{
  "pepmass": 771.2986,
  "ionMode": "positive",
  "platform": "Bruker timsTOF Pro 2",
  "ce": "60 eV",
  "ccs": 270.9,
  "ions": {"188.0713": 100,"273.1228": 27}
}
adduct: [2M+H]+
formula: C20H23N3O3S
precursor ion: C40H47N6O6S2+
fragments: 188.0713 C11H10NO2+
rdbe: 11
smiles: CCN(CC(=O)NCc1cccs1)C(=O)c1ccc(N2CCCC2=O)cc1
name: 2-{N-ethyl-1-[4-(2-oxopyrrolidin-1-yl)phenyl]formamido}-N-[(thiophen-2-yl)methyl]acetamide
